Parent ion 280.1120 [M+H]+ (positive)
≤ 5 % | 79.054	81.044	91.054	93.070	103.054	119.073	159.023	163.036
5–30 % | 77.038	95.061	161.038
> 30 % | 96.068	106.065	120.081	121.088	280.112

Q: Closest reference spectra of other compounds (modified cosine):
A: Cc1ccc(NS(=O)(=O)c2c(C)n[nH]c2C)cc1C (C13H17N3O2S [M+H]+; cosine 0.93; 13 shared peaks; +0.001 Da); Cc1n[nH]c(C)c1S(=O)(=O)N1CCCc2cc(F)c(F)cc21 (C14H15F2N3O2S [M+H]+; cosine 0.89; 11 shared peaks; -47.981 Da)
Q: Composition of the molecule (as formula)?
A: C13H17N3O2S
Q: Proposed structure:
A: Cc1ccc(NS(=O)(=O)c2c(C)n[nH]c2C)c(C)c1
Q: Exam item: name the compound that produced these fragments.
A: N-(2,4-dimethylphenyl)-3,5-dimethyl-1H-pyrazole-4-sulfonamide
Q: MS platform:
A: Bruker timsTOF Pro 2
Q: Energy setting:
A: stepped 20/40/60 eV
Q: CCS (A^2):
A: 164.9
